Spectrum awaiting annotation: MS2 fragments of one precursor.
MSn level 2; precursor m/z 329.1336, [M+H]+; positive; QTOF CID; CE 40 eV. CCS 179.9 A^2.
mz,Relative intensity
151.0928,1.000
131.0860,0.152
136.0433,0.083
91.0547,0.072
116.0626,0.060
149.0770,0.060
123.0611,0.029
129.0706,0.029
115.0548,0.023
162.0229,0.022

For [M+H]+ the neutral molecule weighs 329.1336 - 1.0073 = 328.1263.
We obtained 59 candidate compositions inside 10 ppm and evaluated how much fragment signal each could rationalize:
C15H19ClF2N4 -0.9 ppm, 100%
C15H21FN2O3S +1.9 ppm, 100%
C16H14F2N6 +4.6 ppm, 100%
Tie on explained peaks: C15H21FN2O3S vs C16H14F2N6. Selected C15H21FN2O3S at +1.9 ppm, RDBE 6.
The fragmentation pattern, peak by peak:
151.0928 C10H12F+, loss of C5H10N2O3S
149.0770 C10H10F+, loss of C5H12N2O3S
136.0433 C4H10NO2S+, loss of C11H12FNO
131.0860 C10H11+, loss of C5H11FN2O3S
116.0626 C9H8+, loss of C6H14FN2O3S
91.0547 C7H7+, loss of C8H15FN2O3S; benzyl/tropylium
Fragment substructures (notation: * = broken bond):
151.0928 *C(C)c1cc(C)c(F)c(C)c1
149.0770 *C(C)c1cc(C)c(F)c(C)c1
136.0433 *N1CCS(=O)(=O)CC1
131.0860 *c1c(C)cc(C(*)C)cc1C
These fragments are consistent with N-[1-(4-fluoro-3,5-dimethylphenyl)ethyl]-1,1-dioxo-1lambda6-thiomorpholine-4-carboxamide, C15H21FN2O3S (Cc1cc(C(C)NC(=O)N2CCS(=O)(=O)CC2)cc(C)c1F).
